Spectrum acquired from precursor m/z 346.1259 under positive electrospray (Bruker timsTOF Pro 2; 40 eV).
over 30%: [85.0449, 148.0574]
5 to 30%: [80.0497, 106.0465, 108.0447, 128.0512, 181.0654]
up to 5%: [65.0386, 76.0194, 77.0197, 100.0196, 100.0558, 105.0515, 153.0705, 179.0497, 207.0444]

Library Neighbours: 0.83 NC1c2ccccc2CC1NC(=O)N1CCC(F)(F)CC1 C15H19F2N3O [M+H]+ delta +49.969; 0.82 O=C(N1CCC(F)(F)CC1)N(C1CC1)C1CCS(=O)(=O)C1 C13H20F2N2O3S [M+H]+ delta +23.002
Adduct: [M+H]+
Formula: C19H17F2NO3
Groups: carboxylic acid, amide, benzene ring, piperidine
Smiles: OC(=O)c1ccccc1-c1ccccc1C(=O)N1CCCC(F)(F)C1
